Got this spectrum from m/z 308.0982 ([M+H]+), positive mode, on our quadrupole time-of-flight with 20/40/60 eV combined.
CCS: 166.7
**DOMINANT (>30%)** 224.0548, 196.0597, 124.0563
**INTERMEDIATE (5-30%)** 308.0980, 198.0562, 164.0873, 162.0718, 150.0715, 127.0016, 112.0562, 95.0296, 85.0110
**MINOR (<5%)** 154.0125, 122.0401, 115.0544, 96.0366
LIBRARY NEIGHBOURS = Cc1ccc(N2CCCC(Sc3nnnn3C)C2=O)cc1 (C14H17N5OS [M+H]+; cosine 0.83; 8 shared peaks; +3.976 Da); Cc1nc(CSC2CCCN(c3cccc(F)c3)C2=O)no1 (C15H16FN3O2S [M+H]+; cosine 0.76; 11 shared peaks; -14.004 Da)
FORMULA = C13H14FN5OS
SMILES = Cn1nnnc1SC1CCCN(c2cccc(F)c2)C1=O
